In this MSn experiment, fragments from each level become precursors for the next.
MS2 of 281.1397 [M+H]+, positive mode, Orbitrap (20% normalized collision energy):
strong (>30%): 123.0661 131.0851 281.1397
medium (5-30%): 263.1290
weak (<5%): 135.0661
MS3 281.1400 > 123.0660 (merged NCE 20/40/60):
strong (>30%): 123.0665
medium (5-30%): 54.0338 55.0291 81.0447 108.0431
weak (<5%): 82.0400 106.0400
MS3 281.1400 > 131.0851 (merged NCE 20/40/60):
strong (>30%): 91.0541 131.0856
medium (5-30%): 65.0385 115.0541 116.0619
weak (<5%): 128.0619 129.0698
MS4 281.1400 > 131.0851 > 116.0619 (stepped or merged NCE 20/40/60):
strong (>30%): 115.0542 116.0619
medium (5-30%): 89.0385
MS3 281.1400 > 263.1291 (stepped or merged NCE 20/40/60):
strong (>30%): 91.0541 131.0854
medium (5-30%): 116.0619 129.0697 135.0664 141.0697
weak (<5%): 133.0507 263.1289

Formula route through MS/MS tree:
C16H17N4O+ -(C11H10O)-> C5H7N4+
C16H17N4O+ -(C6H6N4O)-> C10H11+ -(CH3)-> C9H8+
C16H17N4O+ -(H2O)-> C16H15N4+
FORMULA	C16H16N4O
SMILES	Cn1cc(C#N)c(NC(=O)C2CCc3ccccc3C2)n1
